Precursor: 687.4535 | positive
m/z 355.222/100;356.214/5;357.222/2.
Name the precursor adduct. [2M+Na]+. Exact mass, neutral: 332.2325. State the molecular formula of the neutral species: C17H28N6O. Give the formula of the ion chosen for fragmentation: C34H56N12NaO2+. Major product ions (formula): 355.222 C17H28N6NaO+. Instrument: Bruker timsTOF Pro 2. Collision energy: 20 eV. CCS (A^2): 261.4.
